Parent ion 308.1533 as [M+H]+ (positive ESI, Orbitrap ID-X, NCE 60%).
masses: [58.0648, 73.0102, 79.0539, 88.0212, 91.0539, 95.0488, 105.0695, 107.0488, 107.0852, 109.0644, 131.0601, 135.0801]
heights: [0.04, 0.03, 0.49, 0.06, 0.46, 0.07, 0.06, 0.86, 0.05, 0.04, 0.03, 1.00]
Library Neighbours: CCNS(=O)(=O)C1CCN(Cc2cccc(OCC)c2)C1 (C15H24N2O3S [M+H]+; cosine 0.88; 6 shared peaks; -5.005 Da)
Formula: C14H21N5OS
Precursor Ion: C14H22N5OS+
Fragments: 135.0801 C9H11O+; 107.0852 C8H11+; 107.0488 C7H7O+; 105.0695 C8H9+; 95.0488 C6H7O+; 91.0539 C7H7+; 88.0212 C3H6NS+; 79.0539 C6H7+
Diagnostic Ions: 91.0539 = benzyl/tropylium
Groups: secondary amine, thioether, benzene ring
Smiles: CCOc1cccc(CNCCCSc2nnnn2C)c1
